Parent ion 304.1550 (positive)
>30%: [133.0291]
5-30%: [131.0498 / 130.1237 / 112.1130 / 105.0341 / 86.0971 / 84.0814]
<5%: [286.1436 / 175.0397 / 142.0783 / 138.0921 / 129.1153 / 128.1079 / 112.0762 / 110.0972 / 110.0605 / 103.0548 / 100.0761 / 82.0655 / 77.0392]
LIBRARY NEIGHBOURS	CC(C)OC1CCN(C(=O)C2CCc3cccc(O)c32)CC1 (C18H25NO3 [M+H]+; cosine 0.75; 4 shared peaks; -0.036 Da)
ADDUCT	[M+H]+
NEUTRAL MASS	303.1471
CANDIDATE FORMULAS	C10H21N7O2S (-0.1 ppm), C17H21NO4 (+2.2 ppm), C15H18FN5O (-6.0 ppm), C12H21F4NO3 (+6.5 ppm), C12H19F2N5O2 (-9.8 ppm); 23 CHNOPSFCl formulas within 10 ppm
FORMULA	C17H21NO4
FRAGMENTS	133.0291 C8H5O2+, 131.0498 C9H7O+, 130.1237 C7H16NO+, 86.0971 C5H12N+, 84.0814 C5H10N+
DIAGNOSTIC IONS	105.0341 = benzoyl
SMILES	O1CCCN(C(=O)CC2OC(=O)c3ccccc32)CC1(C)C
INSTRUMENT	Bruker timsTOF Pro 2
COLLISION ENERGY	40 eV
CCS	171.2
